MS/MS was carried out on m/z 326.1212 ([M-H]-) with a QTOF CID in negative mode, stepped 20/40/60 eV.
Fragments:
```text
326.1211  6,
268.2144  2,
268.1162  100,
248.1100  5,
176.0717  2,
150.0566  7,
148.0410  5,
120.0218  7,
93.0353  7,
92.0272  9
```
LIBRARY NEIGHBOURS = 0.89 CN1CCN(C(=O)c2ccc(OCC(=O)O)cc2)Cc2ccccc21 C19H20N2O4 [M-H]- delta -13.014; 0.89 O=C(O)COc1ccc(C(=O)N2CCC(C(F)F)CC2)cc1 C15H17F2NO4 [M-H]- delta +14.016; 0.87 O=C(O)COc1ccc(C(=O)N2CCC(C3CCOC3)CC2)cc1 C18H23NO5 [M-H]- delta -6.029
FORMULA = C16H19F2NO4
GROUPS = carboxylic acid, amide, benzene ring
SMILES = c1(OCC(=O)O)ccc(C(=O)N(C)C2CCC(F)(F)CC2)cc1
